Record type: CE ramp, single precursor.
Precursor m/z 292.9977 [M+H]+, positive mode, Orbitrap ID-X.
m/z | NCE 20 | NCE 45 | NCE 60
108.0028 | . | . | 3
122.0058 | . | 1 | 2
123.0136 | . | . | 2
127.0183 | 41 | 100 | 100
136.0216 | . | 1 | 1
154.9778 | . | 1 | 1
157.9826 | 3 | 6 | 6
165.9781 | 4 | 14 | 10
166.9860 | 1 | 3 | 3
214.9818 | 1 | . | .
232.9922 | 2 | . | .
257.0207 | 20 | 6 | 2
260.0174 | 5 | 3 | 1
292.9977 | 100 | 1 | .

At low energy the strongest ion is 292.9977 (C13H10ClN2S2+), but at high energy 127.0183 (C6H6ClN+) outgrows it.
{"formula": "C13H9ClN2S2", "smiles": "c1c(N)ccc(Sc2nc3ccccc3s2)c1Cl", "name": "4-(benzo[d]thiazol-2-ylthio)-3-chloroaniline"}
